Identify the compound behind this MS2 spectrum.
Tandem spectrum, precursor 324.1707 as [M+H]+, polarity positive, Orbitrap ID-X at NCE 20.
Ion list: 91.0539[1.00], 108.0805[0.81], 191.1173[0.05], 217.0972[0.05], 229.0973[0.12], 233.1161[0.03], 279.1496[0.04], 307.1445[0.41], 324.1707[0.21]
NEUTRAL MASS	323.1634
PRECURSOR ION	C19H22N3O2+
FRAGMENTS	307.1445 C19H19N2O2+, 229.0973 C13H13N2O2+, 217.0972 C12H13N2O2+, 108.0805 C7H10N+, 91.0539 C7H7+
NEUTRAL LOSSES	H3N (ammonia) to 307.1445
DIAGNOSTIC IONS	91.0539 = benzyl/tropylium
FORMULA	C19H21N3O2
RDBE	11
GROUPS	methoxy; urea; benzene ring; indole
SMILES	COCCn1ccc2c(NC(=O)NCc3ccccc3)cccc21
NAME	1-benzyl-3-(1-(2-methoxyethyl)-1H-indol-4-yl)urea
